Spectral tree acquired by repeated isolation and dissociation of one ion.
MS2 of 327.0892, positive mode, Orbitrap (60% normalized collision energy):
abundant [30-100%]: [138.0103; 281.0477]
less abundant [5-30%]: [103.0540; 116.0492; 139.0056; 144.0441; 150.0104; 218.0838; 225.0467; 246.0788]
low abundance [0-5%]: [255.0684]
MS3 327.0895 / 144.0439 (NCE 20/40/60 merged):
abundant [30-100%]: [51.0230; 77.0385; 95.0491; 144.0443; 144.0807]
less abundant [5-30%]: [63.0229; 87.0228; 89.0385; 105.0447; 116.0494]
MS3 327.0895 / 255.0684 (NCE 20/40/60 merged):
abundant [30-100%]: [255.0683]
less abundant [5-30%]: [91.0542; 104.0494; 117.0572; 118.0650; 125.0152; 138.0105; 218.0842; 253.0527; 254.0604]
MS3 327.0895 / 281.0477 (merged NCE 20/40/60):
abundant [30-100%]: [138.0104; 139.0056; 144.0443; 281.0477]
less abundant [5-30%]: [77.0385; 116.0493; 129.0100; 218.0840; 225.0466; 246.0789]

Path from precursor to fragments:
C18H16ClN2O2+, minus C3H4O2 gives C15H12ClN2+
C18H16ClN2O2+, minus C2H6O gives C16H10ClN2O+
1. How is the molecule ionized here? [M+H]+
2. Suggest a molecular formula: C18H15ClN2O2
3. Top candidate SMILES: c1(-c2ccccc2)nn(-c2ccc(Cl)cc2)cc1C(=O)OCC
